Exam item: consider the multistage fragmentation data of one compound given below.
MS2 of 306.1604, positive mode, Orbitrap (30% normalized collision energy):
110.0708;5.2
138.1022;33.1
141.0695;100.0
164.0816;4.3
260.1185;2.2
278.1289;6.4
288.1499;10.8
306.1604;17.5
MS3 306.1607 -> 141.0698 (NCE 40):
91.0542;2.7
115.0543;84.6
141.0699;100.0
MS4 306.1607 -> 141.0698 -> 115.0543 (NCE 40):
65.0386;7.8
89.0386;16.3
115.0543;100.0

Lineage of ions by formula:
C19H20N3O+ -(C8H11N3O)-> C11H9+ -(C2H2)-> C9H7+
- What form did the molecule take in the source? [M+H]+
- Identify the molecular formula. C19H19N3O
- Predicted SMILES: O=C(Cc1ccc2ccccc2c1)Nc1cc(C2CCC2)[nH]n1
- Best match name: CDK5 inhibitor 20-223
